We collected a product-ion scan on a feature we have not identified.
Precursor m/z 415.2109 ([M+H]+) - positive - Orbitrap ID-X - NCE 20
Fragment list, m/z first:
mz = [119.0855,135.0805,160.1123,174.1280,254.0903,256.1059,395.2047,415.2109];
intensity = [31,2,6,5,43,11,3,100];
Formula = C23H25F3N4
Smiles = FC(F)(F)c1c(CN2CCC(c3ccccc3)CC2)ccn2c(CC3CC3)nnc12
